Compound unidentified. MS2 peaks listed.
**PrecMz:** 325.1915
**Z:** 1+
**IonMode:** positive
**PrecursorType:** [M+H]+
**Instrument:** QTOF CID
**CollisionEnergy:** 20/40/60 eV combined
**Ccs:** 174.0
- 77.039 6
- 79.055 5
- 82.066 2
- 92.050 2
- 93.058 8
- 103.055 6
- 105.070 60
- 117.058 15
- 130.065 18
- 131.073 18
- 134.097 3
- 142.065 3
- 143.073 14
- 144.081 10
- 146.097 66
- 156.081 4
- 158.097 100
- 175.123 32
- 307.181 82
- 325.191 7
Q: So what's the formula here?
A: C20H24N2O2
Q: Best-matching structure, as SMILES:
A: CC(C(=O)N1CCC(O)(Cc2ccccn2)CC1)c1ccccc1
